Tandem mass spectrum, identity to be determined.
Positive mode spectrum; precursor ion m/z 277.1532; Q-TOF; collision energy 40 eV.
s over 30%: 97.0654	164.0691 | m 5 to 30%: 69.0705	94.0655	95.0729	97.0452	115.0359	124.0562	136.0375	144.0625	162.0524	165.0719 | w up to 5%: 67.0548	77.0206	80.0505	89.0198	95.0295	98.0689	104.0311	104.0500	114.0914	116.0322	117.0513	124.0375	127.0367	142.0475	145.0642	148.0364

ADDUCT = [M+H]+
NEUTRAL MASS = 276.1449
PRECURSOR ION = C13H20F3N2O+
FORMULA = C13H19F3N2O
SMILES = CCC1(C(=O)NCC23CNCC2(C(F)(F)F)C3)CC1
